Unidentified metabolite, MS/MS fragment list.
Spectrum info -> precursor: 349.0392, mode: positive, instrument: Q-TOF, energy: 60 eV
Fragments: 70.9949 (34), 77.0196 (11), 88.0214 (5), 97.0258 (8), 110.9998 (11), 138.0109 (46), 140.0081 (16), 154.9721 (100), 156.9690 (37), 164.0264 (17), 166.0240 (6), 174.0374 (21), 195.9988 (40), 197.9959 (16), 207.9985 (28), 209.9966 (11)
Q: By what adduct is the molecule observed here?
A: [M+H]+
Q: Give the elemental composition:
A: C14H12ClF3N2OS
Q: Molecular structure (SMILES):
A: O=C(CCC(F)(F)F)NCc1cnc(-c2ccc(Cl)cc2)s1
